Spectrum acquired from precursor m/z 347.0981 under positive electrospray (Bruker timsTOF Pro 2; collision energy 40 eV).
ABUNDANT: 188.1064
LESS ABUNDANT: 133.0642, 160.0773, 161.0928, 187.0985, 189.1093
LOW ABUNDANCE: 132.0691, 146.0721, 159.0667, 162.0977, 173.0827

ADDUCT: [M+H]+
NEUTRAL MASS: 346.0900
CANDIDATE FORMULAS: C16H15FN4O2S (+2.5 ppm), C10H17F3N4O4S (-4.2 ppm), C9H16F2N4O8 (-8.1 ppm); 100 CHNOPSFCl formulas within 10 ppm
FORMULA: C16H15FN4O2S
FRAGMENTS: 173.0827 C9H9N4+
SMILES: CCn1cnnc1-c1cccc(NS(=O)(=O)c2cccc(F)c2)c1
